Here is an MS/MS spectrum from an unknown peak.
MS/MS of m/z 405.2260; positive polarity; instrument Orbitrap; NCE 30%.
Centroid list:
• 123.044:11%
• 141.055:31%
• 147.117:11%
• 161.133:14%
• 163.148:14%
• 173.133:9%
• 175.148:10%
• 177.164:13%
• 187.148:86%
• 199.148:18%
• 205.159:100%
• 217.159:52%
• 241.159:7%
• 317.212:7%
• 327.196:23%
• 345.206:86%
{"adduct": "[M+H]+", "formula": "C23H32O6", "smiles": "CC(=O)OC1CC(=O)C2(C)C3CC4=C(OC(C)CC4=O)OC3(C)CCC2C1(C)C"}
